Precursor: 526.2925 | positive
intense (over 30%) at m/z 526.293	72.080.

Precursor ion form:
[M+H]+
Molecular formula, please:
C30H35N7O2
Peak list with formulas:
72.080 C4H10N+
Putative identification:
Almonertinib
Write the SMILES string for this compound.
c1c(Nc2nccc(-c3cn(C4CC4)c4ccccc34)n2)c(OC)cc(N(C)CCN(C)C)c1NC(=O)C=C
MS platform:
Orbitrap ID-X
Collision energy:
NCE 15
